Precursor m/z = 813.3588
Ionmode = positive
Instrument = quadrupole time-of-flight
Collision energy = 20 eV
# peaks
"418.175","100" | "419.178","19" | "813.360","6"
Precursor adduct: [2M+Na]+
Based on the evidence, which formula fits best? C22H25N3O4
Precursor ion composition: C44H50N6NaO8+
